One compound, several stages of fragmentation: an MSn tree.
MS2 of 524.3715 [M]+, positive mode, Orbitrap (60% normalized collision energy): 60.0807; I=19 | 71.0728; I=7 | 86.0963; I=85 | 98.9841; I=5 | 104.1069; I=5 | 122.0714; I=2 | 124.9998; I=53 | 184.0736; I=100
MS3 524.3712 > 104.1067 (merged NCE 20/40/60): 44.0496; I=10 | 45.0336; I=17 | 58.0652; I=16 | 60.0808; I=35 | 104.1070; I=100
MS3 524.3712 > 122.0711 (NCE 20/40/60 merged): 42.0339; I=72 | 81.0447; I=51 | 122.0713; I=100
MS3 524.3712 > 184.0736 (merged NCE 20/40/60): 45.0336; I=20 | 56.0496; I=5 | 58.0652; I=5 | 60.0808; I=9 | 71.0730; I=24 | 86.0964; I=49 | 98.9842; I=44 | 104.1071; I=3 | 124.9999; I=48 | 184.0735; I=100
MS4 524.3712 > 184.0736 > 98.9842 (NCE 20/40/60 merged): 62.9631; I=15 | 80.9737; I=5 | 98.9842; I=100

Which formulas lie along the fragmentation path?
C26H55NO7P+ -(C21H41O6P)-> C5H14NO+
C26H55NO7P+ -(C21H40O3)-> C5H15NO4P+ -(C5H11N)-> H4O4P+
formula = C26H55NO7P+
name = Platelet activating factor
smiles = CCCCCCCCCCCCCCCCOCC(COP(=O)(O)OCC[N+](C)(C)C)OC(C)=O
